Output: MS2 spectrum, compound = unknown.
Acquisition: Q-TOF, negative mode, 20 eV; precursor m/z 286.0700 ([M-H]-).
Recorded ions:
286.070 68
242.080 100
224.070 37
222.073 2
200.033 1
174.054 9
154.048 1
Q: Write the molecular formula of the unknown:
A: C13H12F3NO3
Q: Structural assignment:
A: Cc1c(NC(=O)C2CC2C(=O)O)cccc1C(F)(F)F
